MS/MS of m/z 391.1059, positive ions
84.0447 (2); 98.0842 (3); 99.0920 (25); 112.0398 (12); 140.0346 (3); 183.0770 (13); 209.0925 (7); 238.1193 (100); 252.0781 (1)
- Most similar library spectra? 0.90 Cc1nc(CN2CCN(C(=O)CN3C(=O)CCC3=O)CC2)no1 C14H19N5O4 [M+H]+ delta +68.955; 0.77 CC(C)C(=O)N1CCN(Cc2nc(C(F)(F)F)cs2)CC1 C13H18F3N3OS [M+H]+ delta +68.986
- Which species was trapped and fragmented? [M+H]+
- Provide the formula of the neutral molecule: C15H17F3N4O3S
- Key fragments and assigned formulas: 238.1193 C11H16N3O3+, 183.0770 C8H11N2O3+, 99.0920 C5H11N2+
- Substructure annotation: amide, imide, tertiary amine, piperazine, thiazole, trifluoromethyl
- Please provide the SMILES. O=C(CN1C(=O)CCC1=O)N1CCN(Cc2nc(C(F)(F)F)cs2)CC1
- MS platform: Bruker timsTOF Pro 2
- Which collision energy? 40 eV
- Collision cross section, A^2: 181.4
